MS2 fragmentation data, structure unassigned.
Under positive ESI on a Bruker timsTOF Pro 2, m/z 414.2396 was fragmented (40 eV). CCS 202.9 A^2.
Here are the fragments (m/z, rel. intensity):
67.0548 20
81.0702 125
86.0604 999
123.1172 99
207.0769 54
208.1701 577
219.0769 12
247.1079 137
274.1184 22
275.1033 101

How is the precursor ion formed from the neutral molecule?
[M+H]+
Theoretical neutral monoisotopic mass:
413.2315
Assign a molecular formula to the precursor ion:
C23H32N3O4+
Dominant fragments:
247.1079 C13H15N2O3+; 208.1701 C13H22NO+; 86.0604 C4H8NO+
Q: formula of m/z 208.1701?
C13H22NO+
Which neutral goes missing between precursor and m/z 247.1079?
C10H17NO
Deduce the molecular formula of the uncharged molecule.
C23H31N3O4
Ring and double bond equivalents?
10
Which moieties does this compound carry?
amide, methoxy, benzene ring, pyrimidine
Annotation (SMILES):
COc1cc2ncn(CCCC(=O)NC(C)C3CC4CCC3C4)c(=O)c2cc1OC
